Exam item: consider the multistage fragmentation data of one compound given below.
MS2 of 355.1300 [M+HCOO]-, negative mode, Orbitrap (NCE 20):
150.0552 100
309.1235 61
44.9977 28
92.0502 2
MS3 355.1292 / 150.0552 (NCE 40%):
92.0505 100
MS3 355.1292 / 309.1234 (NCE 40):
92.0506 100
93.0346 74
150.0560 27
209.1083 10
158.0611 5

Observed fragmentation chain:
C19H19N2O5-, minus C11H11NO3 gives C8H8NO2-
C19H19N2O5-, minus CH2O2 gives C18H17N2O3-
formula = C18H18N2O3
smiles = O=C(COc1ccccc1)NC1CC(=O)N(c2ccccc2)C1
